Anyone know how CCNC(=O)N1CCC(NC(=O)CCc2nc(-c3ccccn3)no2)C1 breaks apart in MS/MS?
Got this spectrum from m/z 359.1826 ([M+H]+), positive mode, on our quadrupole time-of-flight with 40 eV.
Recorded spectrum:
70.065 -> 362 C4H8N+; 78.034 -> 47 C5H4N+; 87.092 -> 103 C4H11N2+; 113.071 -> 50 C5H9N2O+; 120.056 -> 1000 C6H6N3+; 124.076 -> 49 C7H10NO+; 141.066 -> 133 C6H9N2O2+; 151.087 -> 78 C8H11N2O+; 152.071 -> 100 C8H10NO2+; 167.082 -> 289 C8H11N2O2+; 169.098 -> 243 C8H13N2O2+; 174.067 -> 376 C9H8N3O+; 201.078 -> 860 C10H9N4O+; 202.062 -> 142 C10H8N3O2+; 288.146 -> 231 C14H18N5O2+; 314.124 -> 104 C15H16N5O3+
